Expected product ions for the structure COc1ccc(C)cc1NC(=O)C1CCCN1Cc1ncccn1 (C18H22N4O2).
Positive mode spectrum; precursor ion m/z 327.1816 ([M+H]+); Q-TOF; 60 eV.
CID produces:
162.1031 999 C9H12N3+
145.0765 369 C9H9N2+
68.0502 358 C4H6N+
82.0658 324 C5H8N+
69.0578 235 C4H7N+
93.0450 183 C5H5N2+
94.0528 157 C5H6N2+
134.0728 145 C7H8N3+
